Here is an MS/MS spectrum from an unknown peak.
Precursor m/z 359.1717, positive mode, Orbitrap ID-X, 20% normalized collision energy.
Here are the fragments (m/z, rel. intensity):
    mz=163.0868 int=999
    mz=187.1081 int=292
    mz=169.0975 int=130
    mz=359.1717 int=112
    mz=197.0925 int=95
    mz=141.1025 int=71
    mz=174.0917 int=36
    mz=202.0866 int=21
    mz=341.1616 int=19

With [M+H]+ as the ion type, we get M = 359.1717 - 1.0073 = 358.1644.
For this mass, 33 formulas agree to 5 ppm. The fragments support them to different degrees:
C18H22N4O4 +0.9 ppm, 100%
C15H23FN4O5 -2.3 ppm, 98%
C12H23N8O3P +3.8 ppm, 99%
Scoring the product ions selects C18H22N4O4 (mass error +0.9 ppm, RDBE 10).
So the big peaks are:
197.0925 C9H13N2O3+, loss of C9H10N2O
169.0975 C8H13N2O2+, loss of C10H10N2O2
163.0868 C9H11N2O+, loss of C9H12N2O3
141.1025 C7H13N2O+, loss of C11H10N2O3
Match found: C18H22N4O4 / CCC1(CC)NC(=O)N(CC(=O)Nc2ccc3c(c2)C(=O)NCC3)C1=O
Caveat: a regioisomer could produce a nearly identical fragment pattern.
